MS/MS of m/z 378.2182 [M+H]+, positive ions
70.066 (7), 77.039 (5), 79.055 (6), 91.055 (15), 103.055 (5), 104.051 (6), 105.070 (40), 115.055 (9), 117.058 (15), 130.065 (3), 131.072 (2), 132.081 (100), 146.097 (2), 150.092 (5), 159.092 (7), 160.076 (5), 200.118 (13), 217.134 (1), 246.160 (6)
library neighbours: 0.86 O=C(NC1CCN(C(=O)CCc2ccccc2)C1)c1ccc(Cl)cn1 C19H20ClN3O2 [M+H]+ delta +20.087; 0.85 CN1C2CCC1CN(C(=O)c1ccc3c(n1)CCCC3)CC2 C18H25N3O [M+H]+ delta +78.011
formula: C23H27N3O2
smiles: O=C(NC1CCN(C(=O)CCc2ccccc2)C1)c1ccc2c(n1)CCCC2
name: N-[1-(3-phenylpropanoyl)pyrrolidin-3-yl]-5,6,7,8-tetrahydroquinoline-2-carboxamide
instrument: Bruker timsTOF Pro 2
collision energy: 60 eV
ccs: 185.9
